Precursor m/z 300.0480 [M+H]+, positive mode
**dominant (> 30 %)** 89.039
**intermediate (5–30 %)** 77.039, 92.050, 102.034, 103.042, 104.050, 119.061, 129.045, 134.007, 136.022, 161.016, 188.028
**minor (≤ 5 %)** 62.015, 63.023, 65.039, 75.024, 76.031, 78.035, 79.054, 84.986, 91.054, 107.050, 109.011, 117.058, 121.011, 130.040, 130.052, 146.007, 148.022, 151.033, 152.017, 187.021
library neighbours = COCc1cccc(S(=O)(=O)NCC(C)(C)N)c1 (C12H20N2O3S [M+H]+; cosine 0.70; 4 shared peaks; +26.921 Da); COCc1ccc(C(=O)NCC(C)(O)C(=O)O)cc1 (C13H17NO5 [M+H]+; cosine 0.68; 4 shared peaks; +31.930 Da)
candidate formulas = C11H13N3O3S2 (+3.0 ppm), C16H7F2NO3 (+4.4 ppm), C9H10FN7S2 (-5.3 ppm); 56 CHNOPSFCl formulas within 10 ppm
formula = C11H13N3O3S2
precursor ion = C11H14N3O3S2+
fragments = 109.011 C6H5S+, 91.054 C7H7+, 89.039 C7H5+, 77.039 C6H5+
groups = sulfonamide, benzene ring
smiles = CCOCc1cccc(S(=O)(=O)Nc2nncs2)c1
instrument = Bruker timsTOF Pro 2
collision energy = 60 eV
ccs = 229.8
